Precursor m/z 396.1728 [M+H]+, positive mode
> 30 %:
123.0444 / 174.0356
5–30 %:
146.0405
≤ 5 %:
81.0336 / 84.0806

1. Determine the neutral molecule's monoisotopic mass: 395.1645
2. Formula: C22H22FN3O3
3. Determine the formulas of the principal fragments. 174.0356 C10H5FNO+, 146.0405 C9H5FN+, 123.0444 C7H7O2+
4. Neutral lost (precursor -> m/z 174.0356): C12H18N2O2
5. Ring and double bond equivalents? 13
6. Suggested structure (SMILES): Cc1cc(C(=O)NC2CCN(C(=O)c3cc(F)cc4cccnc34)CC2)c(C)o1
7. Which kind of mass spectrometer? Bruker timsTOF Pro 2
8. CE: 40 eV
9. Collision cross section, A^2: 193.0
